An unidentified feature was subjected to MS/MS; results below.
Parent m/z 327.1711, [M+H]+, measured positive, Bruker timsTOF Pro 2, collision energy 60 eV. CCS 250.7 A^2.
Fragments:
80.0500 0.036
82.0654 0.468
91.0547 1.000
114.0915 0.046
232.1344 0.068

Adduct [M+H]+ -> M = 327.1711 - 1.0073 = 326.1638 Da
formula_candidates=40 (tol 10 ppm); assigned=C19H22N2O3; error=+2.4 ppm; rdbe=10
Annotated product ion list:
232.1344 C14H18NO2+, loss of C5H5NO
114.0915 C6H12NO+, loss of C13H11NO2
91.0547 C7H7+, loss of C12H16N2O3; benzyl/tropylium
82.0654 C5H8N+, loss of C14H15NO3
80.0500 C5H6N+, loss of C14H17NO3
Formula C19H22N2O3 - structure n1cccc(OCC2CC(OC)CN2C(=O)Cc2ccccc2)c1.
